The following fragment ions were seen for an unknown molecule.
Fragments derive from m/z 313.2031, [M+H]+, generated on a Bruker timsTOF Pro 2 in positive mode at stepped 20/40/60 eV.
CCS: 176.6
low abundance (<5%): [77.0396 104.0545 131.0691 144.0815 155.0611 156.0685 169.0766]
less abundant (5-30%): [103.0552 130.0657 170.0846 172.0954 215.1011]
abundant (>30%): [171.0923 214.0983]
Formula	C18H24N4O
Smiles	CN(CC1CCC1)C(=O)NC(c1ccccc1)c1nccn1C
Name	3-(cyclobutylmethyl)-3-methyl-1-[(1-methyl-1H-imidazol-2-yl)(phenyl)methyl]urea
